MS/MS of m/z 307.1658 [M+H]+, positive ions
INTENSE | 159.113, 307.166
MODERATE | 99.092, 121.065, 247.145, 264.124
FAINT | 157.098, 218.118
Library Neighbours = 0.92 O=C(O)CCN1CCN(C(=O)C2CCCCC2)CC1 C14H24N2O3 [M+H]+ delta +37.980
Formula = C16H22N2O4
Fragments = 247.145 C14H19N2O2+, 159.113 C7H15N2O2+, 121.065 C8H9O+
Neutral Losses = C2H4O2 (acetic acid) to 247.145
Groups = carboxylic acid, amide, methoxy, tertiary amine, benzene ring, piperazine
Smiles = COc1ccc(CC(=O)N2CCN(CCC(=O)O)CC2)cc1
Instrument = Bruker timsTOF Pro 2
Collision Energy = 20 eV
Ccs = 172.4
